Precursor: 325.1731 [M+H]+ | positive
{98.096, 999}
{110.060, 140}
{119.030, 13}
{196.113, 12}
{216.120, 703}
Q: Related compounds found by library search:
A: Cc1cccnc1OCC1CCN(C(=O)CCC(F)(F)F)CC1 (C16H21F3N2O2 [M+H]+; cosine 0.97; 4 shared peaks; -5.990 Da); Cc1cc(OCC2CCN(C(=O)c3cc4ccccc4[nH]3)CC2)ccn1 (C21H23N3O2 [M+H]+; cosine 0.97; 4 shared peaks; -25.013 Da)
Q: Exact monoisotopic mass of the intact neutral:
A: 324.1649
Q: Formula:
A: C17H22F2N2O2
Q: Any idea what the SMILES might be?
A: Cc1cnccc1OCC1CCN(C(=O)C2CC(F)(F)C2)CC1
Q: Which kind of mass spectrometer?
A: Orbitrap ID-X
Q: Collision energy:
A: 30% (normalized)
